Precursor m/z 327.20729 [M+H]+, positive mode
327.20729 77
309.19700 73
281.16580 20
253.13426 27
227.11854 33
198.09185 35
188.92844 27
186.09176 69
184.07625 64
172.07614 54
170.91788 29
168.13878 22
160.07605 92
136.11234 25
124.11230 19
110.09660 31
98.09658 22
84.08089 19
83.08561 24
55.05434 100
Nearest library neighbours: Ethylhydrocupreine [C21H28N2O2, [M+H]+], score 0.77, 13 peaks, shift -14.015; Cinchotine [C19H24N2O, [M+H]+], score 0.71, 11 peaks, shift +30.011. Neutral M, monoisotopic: 326.1994. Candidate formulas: C13H26N8S (-0.3 ppm), C20H26N2O2 (+1.8 ppm), C10H24F2N8O2 (+3.0 ppm), C18H31O3P (-3.3 ppm); 14 CHNOPSFCl formulas within 5 ppm. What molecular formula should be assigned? C20H26N2O2. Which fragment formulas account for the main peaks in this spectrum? 309.19700 C20H25N2O+, 160.07605 C10H10NO+, 55.05434 C4H7+. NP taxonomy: Alkaloids > Tryptophan alkaloids. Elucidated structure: CCC1CN2CCC1CC2C(O)c1ccnc2ccc(OC)cc12. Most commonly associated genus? Cinchona. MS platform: Orbitrap ID-X. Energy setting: NCE 45%.
